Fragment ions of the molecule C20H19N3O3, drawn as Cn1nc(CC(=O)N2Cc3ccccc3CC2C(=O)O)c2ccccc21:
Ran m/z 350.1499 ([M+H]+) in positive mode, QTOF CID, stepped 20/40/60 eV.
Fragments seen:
91.0548|12 <C7H7+>; 115.0546|3 <C9H7+>; 117.0577|7 <C8H7N+>
118.0654|13 <C8H8N+>; 130.0656|20 <C9H8N+>; 132.0812|81 <C9H10N+>
145.0764|100 <C9H9N2+>; 173.0713|16 <C10H9N2O+>; 178.0863|25 <C10H12NO2+>
304.1450|31 <C19H18N3O+>; 332.1397|5 <C20H18N3O2+>; 350.1504|17 <C20H20N3O3+>
CCS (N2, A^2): 180.1
